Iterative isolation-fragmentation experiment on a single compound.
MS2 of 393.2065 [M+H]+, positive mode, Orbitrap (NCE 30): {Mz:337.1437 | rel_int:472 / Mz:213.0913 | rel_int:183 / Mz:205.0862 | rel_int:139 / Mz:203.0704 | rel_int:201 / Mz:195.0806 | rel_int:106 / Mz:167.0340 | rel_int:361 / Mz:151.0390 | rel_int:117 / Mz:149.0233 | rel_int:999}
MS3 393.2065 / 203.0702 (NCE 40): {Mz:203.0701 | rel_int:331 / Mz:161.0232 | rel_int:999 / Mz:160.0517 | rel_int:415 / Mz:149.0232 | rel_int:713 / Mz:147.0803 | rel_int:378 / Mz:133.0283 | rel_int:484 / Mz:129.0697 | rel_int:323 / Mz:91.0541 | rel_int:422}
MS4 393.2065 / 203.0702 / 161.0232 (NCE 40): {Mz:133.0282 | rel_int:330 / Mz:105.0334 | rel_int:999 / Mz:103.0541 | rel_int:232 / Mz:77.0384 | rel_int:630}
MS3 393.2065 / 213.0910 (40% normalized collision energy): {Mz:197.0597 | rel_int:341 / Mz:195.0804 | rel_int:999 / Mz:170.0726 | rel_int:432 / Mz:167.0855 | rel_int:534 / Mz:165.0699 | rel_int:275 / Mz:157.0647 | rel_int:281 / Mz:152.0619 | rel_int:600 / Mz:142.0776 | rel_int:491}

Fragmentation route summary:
C25H29O4+, minus C13H18O gives C12H11O3+, minus C3H6 gives C9H5O3+
C25H29O4+, minus C11H16O2 gives C14H13O2+
- Formula: C25H28O4
- Any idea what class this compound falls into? Phenylpropanoids and polyketides / Flavonoids
- npclassifier: Shikimates and Phenylpropanoids > Flavonoids
- Structure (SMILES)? CC(C)=CCc1cc(C2CC(=O)c3ccc(O)c(CC=C(C)C)c3O2)ccc1O
- Give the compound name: Glabrol
